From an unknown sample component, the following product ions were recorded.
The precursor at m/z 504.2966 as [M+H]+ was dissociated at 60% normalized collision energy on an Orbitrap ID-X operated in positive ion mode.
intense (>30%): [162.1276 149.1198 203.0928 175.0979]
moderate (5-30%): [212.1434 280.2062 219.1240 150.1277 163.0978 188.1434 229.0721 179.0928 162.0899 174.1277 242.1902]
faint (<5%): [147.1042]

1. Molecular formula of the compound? C29H37N5O3
2. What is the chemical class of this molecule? Organoheterocyclic compounds > Triazolopyrimidines
3. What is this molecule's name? Filibuvir
4. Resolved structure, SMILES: CCc1cc(CCC2(C3CCCC3)CC(O)=C(Cc3nc4nc(C)cc(C)n4n3)C(=O)O2)cc(CC)n1
